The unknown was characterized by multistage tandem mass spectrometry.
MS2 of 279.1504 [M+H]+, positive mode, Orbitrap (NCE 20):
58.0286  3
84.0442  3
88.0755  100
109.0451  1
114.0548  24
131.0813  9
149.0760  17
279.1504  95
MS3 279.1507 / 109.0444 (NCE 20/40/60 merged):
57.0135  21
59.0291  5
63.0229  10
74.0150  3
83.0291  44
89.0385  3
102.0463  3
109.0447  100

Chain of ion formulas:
C15H20FN2O2+, minus C8H14N2O2 gives C7H6F+
Molecular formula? C15H19FN2O2
Compound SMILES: Fc1ccccc1C1CC(NC(=O)N2CC(CO)C2)C1
